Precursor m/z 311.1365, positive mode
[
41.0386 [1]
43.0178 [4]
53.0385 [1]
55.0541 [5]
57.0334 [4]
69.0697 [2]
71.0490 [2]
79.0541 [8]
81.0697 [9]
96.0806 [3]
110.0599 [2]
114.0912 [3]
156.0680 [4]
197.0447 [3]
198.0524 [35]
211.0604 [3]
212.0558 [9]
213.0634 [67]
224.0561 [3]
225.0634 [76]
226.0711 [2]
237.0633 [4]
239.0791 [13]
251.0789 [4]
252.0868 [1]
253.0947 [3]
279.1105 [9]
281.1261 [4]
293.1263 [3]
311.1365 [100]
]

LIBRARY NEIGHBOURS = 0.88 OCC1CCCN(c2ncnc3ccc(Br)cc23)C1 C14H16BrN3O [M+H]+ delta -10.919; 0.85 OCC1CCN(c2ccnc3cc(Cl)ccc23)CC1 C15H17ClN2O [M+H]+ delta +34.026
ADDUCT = [M+H]+
CANDIDATE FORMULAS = C16H17F3N2O (-0.2 ppm), C11H15FN8O2 (-3.1 ppm), C13H24ClFN2OS (+3.3 ppm), C13H18N4O5 (+4.8 ppm); 19 CHNOPSFCl formulas within 5 ppm
FORMULA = C16H17F3N2O
SMILES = OCC1CCCN(c2ccnc3cc(C(F)(F)F)ccc23)C1
NAME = {1-[7-(trifluoromethyl)quinolin-4-yl]piperidin-3-yl}methanol
INSTRUMENT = Orbitrap ID-X
COLLISION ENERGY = NCE 60
